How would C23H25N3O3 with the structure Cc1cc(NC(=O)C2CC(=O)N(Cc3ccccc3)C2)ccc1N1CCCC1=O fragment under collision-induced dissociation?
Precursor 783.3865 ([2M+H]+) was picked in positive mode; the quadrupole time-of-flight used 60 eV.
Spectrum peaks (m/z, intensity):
91.055 = 100 (C7H7+)
120.081 = 16 (C8H10N+)
191.119 = 48 (C11H15N2O+)
245.130 = 4 (C14H17N2O2+)
273.124 = 38 (C15H17N2O3+)
281.165 = 38 (C18H21N2O+)
363.172 = 23 (C22H23N2O3+)
392.199 = 55 (C23H26N3O3+)
